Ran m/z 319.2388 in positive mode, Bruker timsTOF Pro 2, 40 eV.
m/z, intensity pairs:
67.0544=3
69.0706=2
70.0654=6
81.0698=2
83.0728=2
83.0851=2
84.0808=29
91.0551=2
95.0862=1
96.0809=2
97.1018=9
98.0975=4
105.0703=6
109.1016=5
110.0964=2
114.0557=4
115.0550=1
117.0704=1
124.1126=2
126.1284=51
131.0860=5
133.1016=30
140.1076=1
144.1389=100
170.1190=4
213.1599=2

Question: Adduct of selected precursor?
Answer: [M+H]+
Question: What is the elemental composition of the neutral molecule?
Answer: C19H30N2O2
Question: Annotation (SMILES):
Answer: C1CC(CC)(CO)CCN1C(=O)NCCc1c(C)cccc1C
